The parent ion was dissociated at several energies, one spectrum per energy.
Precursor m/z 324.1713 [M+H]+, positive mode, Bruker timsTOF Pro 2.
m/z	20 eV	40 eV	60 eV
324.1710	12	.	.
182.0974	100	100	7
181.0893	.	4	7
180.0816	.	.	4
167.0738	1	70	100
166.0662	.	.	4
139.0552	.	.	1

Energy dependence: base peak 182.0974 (C13H12N+) at low CE -> 167.0738 (C12H9N+) at high CE.
Which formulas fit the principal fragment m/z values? 182.0974 C13H12N+; 167.0738 C12H9N+
Anyone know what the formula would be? C19H21N3O2
Inferred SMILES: C1(=O)CCCC(C(=O)NC(c2ccc(C)cc2)c2ccccn2)N1
Name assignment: N-[(4-methylphenyl)(pyridin-2-yl)methyl]-6-oxopiperidine-2-carboxamide
